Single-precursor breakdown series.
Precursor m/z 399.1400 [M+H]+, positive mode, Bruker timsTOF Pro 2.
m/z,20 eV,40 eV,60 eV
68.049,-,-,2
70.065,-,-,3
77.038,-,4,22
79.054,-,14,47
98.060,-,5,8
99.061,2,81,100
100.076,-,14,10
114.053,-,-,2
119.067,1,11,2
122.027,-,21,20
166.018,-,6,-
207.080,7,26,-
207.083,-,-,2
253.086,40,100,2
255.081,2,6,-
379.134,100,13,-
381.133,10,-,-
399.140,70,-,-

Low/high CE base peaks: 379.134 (C15H24FN2O6S+) / 99.061 (C6H8F+).
FORMULA: C15H24F2N2O6S
SMILES: CS(=O)(=O)N(CC(=O)O)CC1CN(C(=O)C2CCC(F)(F)CC2)CCO1
